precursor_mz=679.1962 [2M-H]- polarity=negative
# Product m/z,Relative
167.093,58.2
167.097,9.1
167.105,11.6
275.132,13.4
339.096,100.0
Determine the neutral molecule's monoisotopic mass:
340.1005
Determine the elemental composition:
C14H17FN4O3S
Rings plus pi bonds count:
8
Contained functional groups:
methoxy, sulfonamide, benzene ring, pyrrolidine, aryl fluoride
Give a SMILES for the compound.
COC1CN(S(=O)(=O)Cc2ccc(F)cc2)CC1c1c[nH]nn1
Molecule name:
4-[(3S,4S)-1-[(4-fluorophenyl)methanesulfonyl]-4-methoxypyrrolidin-3-yl]-1H-1,2,3-triazole
Instrument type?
Bruker timsTOF Pro 2
CE:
40 eV
Collision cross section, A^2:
245.0
